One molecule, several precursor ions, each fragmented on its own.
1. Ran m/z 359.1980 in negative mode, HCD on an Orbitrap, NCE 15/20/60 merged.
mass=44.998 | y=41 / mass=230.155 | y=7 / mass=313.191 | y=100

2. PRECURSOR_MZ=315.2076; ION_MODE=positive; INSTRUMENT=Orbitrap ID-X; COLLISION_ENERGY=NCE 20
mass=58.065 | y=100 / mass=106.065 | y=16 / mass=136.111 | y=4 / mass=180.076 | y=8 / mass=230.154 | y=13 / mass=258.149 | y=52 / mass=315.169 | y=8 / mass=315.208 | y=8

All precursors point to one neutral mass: 314.1998 from 359.1980 as [M+HCOO]-, 314.2003 from 315.2076 as [M+H]+.
1. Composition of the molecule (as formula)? C19H26N2O2
2. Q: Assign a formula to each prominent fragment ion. from the [M+H]+ precursor, 258.149 C16H20NO2+; 230.154 C15H20NO+; 136.111 C9H14N+; 106.065 C7H8N+; 58.065 C3H8N+
3. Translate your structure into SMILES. C1(NC(=O)Cc2ccc(NC(=O)CCC3CCCC3)cc2)CC1
